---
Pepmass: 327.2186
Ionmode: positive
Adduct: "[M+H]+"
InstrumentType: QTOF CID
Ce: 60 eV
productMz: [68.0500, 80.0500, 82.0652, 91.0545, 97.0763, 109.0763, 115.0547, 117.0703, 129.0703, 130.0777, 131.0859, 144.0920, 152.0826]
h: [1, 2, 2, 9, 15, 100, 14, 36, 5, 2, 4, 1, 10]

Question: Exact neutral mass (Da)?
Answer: 326.2107
Question: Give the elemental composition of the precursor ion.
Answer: C19H27N4O+
Question: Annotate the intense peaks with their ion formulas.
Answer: 152.0826 C7H10N3O+; 117.0703 C9H9+; 115.0547 C9H7+; 109.0763 C6H9N2+; 97.0763 C5H9N2+
Question: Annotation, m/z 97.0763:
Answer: C5H9N2+
Question: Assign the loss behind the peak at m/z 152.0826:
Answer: C12H17N
Question: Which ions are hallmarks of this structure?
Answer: 91.0545 = benzyl/tropylium
Question: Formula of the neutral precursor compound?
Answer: C19H26N4O
Question: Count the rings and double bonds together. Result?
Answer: 9
Question: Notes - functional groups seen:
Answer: urea, benzene ring, pyrazole
Question: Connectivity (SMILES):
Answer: Cc1c(CNC(=O)NC2CCC(C)(C)c3ccccc32)cnn1C
Question: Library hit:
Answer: 1-(4,4-dimethyl-1,2,3,4-tetrahydronaphthalen-1-yl)-3-[(1,5-dimethyl-1H-pyrazol-4-yl)methyl]urea
